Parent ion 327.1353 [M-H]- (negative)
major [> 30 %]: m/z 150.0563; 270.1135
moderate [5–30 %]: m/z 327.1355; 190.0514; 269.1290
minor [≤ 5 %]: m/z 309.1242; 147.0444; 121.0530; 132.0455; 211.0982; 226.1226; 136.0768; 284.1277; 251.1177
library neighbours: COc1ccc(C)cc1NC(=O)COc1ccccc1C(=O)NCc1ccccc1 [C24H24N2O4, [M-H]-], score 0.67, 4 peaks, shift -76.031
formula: C18H20N2O4
fragments: 309.1242 C18H17N2O3-, 270.1135 C16H16NO3-, 269.1290 C16H17N2O2-, 190.0514 C10H8NO3-, 150.0563 C8H8NO2-
smiles: COc1ccc(C)cc1NC(=O)COc1cc(C)ccc1C(N)=O
instrument: Bruker timsTOF Pro 2
collision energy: 20 eV
ccs: 182.2
